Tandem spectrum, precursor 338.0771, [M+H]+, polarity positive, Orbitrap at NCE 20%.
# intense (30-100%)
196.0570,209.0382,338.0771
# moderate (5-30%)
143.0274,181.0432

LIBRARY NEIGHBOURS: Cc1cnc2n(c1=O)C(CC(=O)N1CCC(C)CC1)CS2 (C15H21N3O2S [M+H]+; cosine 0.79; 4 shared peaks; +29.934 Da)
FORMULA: C15H13F2N3O2S
FRAGMENTS: 209.0382 C9H9N2O2S+, 196.0570 C10H8F2NO+, 181.0432 C8H9N2OS+, 143.0274 C5H7N2OS+
SMILES: Cc1cc(=O)n2c(n1)SCC2CC(=O)Nc1ccc(F)c(F)c1
